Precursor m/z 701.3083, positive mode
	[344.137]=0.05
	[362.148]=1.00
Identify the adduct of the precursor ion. [2M+Na]+
Neutral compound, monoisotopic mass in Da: 339.1583
Which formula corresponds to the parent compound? C19H21N3O3
Annotated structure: Cc1ccn(CC(=O)NC2CC(C)N(c3ccccc3)C2=O)c(=O)c1
Instrument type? Bruker timsTOF Pro 2
Energy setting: 60 eV
Collision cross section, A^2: 255.8
